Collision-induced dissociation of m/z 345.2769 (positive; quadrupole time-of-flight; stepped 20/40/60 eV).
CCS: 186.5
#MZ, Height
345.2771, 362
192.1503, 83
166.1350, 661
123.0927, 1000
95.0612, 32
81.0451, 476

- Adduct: [M+H]+
- So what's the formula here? C19H32N6
- Tentative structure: CC(C)n1ccnc1CN(C)CC1CCCN(C)C1c1cnn(C)c1
